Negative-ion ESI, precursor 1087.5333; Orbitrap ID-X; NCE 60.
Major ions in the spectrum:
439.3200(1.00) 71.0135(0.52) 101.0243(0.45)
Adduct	[M+HCOO]-
Formula	C52H82O21
Precursor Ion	C53H83O23-
Fragments	101.0243 C4H5O3-, 71.0135 C3H3O2-
Class	Terpene glycosides
Smiles	C=C1CCC2(C(=O)OC3OC(CO)C(O)C(O)C3O)CCC3(C)C(=CCC4C5(C)CCC(OC6OC(CO)C(OC7OC(C)C(O)C(O)C7O)C(OC7OCC(O)C(O)C7O)C6O)C(C)(C)C5CCC43C)C2C1
